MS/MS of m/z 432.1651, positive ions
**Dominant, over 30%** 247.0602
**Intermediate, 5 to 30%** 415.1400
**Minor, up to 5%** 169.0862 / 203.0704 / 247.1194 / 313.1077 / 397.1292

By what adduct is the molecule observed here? [M+NH4]+. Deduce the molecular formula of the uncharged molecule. C22H22O8. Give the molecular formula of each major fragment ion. 415.1400 C22H23O8+, 247.0602 C13H11O5+. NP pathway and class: Shikimates and Phenylpropanoids; Lignans; Arylnaphthalene and aryltetralin lignans. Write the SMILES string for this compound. c12c(cc3c(c1O)CC1COC(=O)C1C3c1cc(OC)c(OC)c(OC)c1)OCO2. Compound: beta-Peltatin. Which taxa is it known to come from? Podophyllum peltatum, Sinopodophyllum hexandrum, Linum flavum and 29 more. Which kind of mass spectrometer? Orbitrap ID-X. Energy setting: NCE 15%.
